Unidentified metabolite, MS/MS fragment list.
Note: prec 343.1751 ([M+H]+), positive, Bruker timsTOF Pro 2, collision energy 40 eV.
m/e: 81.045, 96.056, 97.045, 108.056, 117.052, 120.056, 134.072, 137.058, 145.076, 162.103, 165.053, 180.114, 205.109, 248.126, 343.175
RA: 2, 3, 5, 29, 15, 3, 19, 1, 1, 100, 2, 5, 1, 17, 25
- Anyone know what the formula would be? C16H21F3N4O
- Structure, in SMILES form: O=C(NC1CCCN(c2cccnn2)C1)C1(C(F)(F)F)CCCC1
